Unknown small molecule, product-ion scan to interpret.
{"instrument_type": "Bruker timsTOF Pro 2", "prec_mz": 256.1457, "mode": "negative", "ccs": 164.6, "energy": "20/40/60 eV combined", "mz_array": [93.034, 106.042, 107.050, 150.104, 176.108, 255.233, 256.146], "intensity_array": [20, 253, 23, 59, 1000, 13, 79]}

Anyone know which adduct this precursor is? [M-H]-. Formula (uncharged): C15H19N3O. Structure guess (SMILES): CC1(C)CN(Cc2c[nH]cn2)Cc2ccccc2O1.
